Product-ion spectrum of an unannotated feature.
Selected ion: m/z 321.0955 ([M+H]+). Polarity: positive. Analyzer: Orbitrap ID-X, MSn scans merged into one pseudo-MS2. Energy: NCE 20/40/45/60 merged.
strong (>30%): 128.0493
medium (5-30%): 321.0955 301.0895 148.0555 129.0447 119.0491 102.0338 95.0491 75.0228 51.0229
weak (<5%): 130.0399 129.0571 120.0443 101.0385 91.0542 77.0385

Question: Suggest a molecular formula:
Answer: C15H11F3N4O
Question: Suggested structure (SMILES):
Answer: Cn1cc(NC(=O)c2ccc3ncccc3c2)c(C(F)(F)F)n1
